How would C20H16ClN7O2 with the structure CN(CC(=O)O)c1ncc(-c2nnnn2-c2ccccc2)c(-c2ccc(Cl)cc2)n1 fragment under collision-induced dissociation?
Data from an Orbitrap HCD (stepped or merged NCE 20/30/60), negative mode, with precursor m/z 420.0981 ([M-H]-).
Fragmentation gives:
mz_array = { 117.0453, 175.0063, 376.1073, 278.0485, 272.0706, 332.0705, 348.1015, 42.0093, 92.0502, 420.0965, 251.0378, 305.0593, 242.0351, 318.0660, 321.0905 };
intensity_array = { 1.00, 0.12, 0.12, 0.11, 0.10, 0.09, 0.08, 0.08, 0.06, 0.06, 0.05, 0.04, 0.03, 0.03, 0.03 };
